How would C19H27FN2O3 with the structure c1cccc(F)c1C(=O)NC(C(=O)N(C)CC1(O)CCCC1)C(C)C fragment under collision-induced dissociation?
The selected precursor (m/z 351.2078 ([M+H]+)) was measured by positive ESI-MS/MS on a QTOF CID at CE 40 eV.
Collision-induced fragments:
81.0703   10%
95.0296   3%
112.1127   61%
123.0247   100%
130.1227   10%
194.0985   27%
